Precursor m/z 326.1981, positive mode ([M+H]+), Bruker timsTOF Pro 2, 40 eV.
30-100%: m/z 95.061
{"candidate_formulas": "C18H23N5O (+1.7 ppm), C15H24FN5O2 (-1.8 ppm), C18H31NS2 (+3.2 ppm), C13H29FN3O3P (-6.9 ppm), C15H33ClNO2P (-9.0 ppm); 21 CHNOPSFCl formulas within 10 ppm", "formula": "C18H23N5O", "fragments": "95.061 C5H7N2+", "smiles": "Cc1cccc2nc(N3CCCN(Cc4cnn(C)c4)CC3)oc12"}
